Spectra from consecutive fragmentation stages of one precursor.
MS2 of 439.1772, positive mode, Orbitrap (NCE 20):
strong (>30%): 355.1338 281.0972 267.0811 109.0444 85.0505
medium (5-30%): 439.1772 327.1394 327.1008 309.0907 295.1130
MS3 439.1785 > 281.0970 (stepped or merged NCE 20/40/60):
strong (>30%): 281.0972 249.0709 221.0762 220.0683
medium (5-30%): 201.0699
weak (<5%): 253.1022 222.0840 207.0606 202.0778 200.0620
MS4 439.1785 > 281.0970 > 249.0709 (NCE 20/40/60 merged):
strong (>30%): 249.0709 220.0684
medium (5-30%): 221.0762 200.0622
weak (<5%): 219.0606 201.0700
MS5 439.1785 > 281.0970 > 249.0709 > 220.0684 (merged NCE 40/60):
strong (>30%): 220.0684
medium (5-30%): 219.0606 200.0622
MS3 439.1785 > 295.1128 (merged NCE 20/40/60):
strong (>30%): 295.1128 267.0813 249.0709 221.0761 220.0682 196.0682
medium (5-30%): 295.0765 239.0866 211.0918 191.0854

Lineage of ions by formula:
C23H24FN4O4+ -(C5H10N4O2)-> C18H14FO2+ -(CH4O)-> C17H10FO+ -(CHO)-> C16H9F+
C23H24FN4O4+ -(C4H8N4O2)-> C19H16FO2+
{"adduct": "[M+H]+", "formula": "C23H23FN4O4", "smiles": "CCOc1cc(C2C(C(=O)OC)=C(C)Nc3ncnn32)ccc1OCc1ccccc1F"}
